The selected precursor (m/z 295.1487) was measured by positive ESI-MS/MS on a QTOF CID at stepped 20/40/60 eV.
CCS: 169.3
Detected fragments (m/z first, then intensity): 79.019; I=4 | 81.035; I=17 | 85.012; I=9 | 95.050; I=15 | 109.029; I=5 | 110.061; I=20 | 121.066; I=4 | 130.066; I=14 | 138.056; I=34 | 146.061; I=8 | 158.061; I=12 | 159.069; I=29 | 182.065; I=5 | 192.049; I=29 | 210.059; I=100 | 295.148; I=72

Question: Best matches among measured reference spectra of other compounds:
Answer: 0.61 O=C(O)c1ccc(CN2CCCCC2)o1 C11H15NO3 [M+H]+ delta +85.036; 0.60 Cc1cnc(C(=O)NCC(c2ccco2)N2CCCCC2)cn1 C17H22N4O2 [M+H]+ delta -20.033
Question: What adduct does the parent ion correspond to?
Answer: [M+H]+
Question: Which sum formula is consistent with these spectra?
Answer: C15H22N2O2S
Question: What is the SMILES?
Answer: O=C(NCC1CSC1)c1ccc(CN2CCCCC2)o1
